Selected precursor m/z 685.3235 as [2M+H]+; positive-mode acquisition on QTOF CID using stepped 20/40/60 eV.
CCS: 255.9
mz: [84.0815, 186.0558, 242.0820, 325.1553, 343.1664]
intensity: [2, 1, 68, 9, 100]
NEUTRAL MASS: 342.1580
FORMULA: C19H22N2O4
FRAGMENTS: 343.1664 C19H23N2O4+; 325.1553 C19H21N2O3+; 242.0820 C14H12NO3+
RDBE: 10
SMILES: CCc1ccc(C(=O)Nc2cccc(C(=O)N3CCCC(O)C3)c2)o1
